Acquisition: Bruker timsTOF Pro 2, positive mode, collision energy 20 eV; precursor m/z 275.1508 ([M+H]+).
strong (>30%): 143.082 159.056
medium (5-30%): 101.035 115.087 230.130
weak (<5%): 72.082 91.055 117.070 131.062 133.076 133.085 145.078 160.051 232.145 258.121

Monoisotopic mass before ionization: 274.1430
Formula, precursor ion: C14H19N4O2+
Major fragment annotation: 230.130 C13H16N3O+; 159.056 C9H7N2O+; 133.076 C8H9N2+; 115.087 C5H11N2O+; 72.082 C4H10N+
Suggest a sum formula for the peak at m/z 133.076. C8H9N2+
What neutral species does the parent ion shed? CH3NO (formamide (or NH3 + CO)) to 230.130
Candidate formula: C14H18N4O2
Hydrogen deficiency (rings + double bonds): 8
Present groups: amide, aniline nitrogen, benzene ring
Propose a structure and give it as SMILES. CCCN(CC(N)=O)c1nc(-c2ccc(C)cc2)no1
